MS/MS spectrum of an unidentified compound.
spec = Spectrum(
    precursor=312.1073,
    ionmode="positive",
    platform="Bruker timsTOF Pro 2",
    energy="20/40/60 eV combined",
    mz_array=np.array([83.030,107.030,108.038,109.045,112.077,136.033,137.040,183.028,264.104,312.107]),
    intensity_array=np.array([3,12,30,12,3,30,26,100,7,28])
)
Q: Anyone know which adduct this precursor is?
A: [M+H]+
Q: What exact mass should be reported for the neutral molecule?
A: 311.0991
Q: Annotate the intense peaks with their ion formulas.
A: 264.104 C14H15FNO3+, 183.028 C9H8FOS+, 137.040 C8H6FO+, 136.033 C8H5FO+, 109.045 C7H6F+, 108.038 C7H5F+, 107.030 C7H4F+
Q: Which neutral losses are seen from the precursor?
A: CH4S (methanethiol) to 264.104
Q: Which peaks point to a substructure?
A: 109.045 = fluorobenzyl
Q: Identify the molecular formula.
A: C15H18FNO3S
Q: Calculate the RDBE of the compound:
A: 7
Q: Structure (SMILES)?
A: CSCc1cc(C(=O)N2CCC(C(=O)O)CC2)ccc1F
